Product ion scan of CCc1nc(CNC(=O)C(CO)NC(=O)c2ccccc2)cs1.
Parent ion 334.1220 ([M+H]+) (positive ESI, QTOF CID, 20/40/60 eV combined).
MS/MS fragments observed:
70.9964  5%
77.0400  27% C6H5+
105.0344  100% C7H5O+
126.0380  86% C6H8NS+
143.0643  64% C6H11N2S+
164.0712  21% C9H10NO2+
174.0559  5% C10H8NO2+
192.0662  13% C10H10NO3+
286.1014  24% C15H16N3OS+
298.1014  9% C16H16N3OS+
316.1120  15% C16H18N3O2S+
334.1234  13% C16H20N3O3S+
